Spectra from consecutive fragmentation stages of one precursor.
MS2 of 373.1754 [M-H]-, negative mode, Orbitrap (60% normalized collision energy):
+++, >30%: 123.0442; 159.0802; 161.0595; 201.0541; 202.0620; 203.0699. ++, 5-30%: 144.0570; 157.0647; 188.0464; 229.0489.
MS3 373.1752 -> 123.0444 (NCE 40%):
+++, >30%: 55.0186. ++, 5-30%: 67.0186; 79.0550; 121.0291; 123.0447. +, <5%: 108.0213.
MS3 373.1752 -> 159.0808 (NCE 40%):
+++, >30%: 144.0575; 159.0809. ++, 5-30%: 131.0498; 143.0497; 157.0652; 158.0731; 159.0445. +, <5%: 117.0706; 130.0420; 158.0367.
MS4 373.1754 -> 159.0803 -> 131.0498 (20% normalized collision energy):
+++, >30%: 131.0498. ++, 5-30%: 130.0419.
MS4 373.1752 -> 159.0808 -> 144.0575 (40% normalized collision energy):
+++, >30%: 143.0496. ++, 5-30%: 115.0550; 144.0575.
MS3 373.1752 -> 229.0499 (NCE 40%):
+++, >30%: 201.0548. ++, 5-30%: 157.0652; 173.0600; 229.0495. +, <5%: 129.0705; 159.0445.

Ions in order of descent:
C20H25N2O5- -(C9H14N2O4)-> C11H11O- -(C2H4)-> C9H7O-
C20H25N2O5- -(C9H14N2O4)-> C11H11O- -(CH3)-> C10H8O-
C20H25N2O5- -(C7H16N2O)-> C13H9O4-
{"formula": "C20H26N2O5", "smiles": "Cc1c(CC(=O)NCCCN2CCOCC2)c(=O)oc2c(C)c(O)ccc12"}
